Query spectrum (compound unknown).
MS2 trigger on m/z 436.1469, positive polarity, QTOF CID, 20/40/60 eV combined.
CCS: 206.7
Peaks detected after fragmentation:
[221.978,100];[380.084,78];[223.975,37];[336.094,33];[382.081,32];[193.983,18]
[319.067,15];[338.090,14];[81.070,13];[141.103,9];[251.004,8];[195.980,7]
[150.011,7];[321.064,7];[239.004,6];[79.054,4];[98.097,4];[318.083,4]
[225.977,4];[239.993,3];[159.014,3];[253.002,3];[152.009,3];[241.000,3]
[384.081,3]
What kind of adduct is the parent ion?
[M+H]+
What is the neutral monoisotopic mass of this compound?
435.1383
Can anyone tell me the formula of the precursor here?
C21H27ClN3O3S+
Assign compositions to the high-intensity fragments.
380.084 C17H19ClN3O3S+; 336.094 C16H19ClN3OS+; 221.978 C10H5ClNOS+
Peak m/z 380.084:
C17H19ClN3O3S+
Neutral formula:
C21H26ClN3O3S
Compound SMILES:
CC1CC(CNC(=O)OC(C)(C)C)CN1C(=O)c1csc(-c2ccc(Cl)cc2)n1
